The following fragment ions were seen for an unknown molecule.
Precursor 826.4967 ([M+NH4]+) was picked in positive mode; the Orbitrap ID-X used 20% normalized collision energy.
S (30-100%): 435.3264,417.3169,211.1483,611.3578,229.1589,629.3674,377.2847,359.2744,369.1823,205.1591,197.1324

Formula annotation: C43H68O14. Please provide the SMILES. CCC(C)C(=O)OC1C(O)C2(COC(C)=O)C(O)CC3(C)C(=CCC4C5(C)CCC(OC6OC(C(=O)O)C(O)C(O)C6O)C(C)(CO)C5CCC43C)C2CC1(C)C. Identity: Gymnemic acid II.
